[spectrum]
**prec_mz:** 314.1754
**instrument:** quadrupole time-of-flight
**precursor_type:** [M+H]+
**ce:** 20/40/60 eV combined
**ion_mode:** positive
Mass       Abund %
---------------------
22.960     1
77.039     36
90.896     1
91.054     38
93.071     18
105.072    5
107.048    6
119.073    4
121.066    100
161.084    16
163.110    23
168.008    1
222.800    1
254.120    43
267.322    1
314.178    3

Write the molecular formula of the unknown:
C19H23NO3
Candidate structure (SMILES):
c1(OCC(=O)NCc2ccc(COC(C)C)cc2)ccccc1
What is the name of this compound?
2-phenoxy-N-({4-[(propan-2-yloxy)methyl]phenyl}methyl)acetamide
